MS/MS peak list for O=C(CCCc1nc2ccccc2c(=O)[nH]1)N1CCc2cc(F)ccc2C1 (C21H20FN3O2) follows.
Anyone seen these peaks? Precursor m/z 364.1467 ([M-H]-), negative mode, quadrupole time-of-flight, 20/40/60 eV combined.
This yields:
```text
364.147 (100) C21H19FN3O2-;
159.056 (92) C9H7N2O-;
213.067 (13) C12H9N2O2-;
171.056 (7) C10H7N2O-;
141.045 (2) C9H5N2-
```
CCS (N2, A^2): 186.9
